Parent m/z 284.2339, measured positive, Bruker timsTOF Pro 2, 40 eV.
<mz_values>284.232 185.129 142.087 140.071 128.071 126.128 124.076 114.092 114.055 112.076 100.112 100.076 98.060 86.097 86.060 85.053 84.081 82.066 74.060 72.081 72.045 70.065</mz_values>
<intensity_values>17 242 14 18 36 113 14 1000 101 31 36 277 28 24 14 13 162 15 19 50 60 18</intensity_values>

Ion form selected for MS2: [M+H]+
From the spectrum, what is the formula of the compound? C15H29N3O2
Deduced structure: CCN1CCOC(C(=O)NCCN2CCC(C)CC2)C1
